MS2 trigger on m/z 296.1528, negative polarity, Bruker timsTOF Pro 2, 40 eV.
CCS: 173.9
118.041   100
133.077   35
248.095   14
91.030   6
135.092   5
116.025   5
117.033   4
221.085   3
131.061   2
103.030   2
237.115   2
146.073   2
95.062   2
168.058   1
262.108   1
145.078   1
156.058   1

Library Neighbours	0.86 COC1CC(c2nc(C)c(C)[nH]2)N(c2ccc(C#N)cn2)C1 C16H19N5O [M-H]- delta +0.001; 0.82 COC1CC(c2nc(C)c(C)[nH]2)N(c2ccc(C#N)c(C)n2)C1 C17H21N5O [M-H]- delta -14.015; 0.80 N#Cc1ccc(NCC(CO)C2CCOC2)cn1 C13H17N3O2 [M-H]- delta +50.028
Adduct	[M-H]-
Neutral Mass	297.1590
Candidate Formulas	C8H21ClFN9 (+2.8 ppm), C16H19N5O (+3.8 ppm), C11H25FN3O3P (-5.7 ppm), C8H23N7O3S (+5.9 ppm), C14H29Cl2NO (-8.6 ppm); 19 CHNOPSFCl formulas within 10 ppm
Formula	C16H19N5O
Rdbe	10
Name	5-[(2S,4R)-2-(4,5-dimethyl-1H-imidazol-2-yl)-4-methoxypyrrolidin-1-yl]pyridine-2-carbonitrile
Smiles	COC1CC(c2nc(C)c(C)[nH]2)N(c2ccc(C#N)nc2)C1
